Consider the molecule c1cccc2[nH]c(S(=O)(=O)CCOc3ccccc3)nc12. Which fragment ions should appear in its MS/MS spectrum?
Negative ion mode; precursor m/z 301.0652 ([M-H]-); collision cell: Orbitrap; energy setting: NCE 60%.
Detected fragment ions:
mz,intensity,formula
93.034,999,C6H5O-
116.050,52,
117.045,862,C7H5N2-
143.061,92,
181.007,173,C7H5N2O2S-
207.022,147,C9H7N2O2S-
